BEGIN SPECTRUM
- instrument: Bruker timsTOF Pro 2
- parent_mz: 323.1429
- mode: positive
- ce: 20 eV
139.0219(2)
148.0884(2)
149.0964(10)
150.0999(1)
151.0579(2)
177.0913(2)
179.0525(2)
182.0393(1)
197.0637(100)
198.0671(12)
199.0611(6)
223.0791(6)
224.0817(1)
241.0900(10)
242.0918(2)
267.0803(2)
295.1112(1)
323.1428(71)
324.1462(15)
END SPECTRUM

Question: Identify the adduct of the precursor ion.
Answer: [M+H]+
Question: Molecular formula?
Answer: C16H22N2O3S
Question: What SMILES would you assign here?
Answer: CCOc1ccc(S(=O)(=O)n2cnc(C)c2)cc1C(C)(C)C
Question: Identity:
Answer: 1-(3-tert-butyl-4-ethoxybenzenesulfonyl)-4-methyl-1H-imidazole
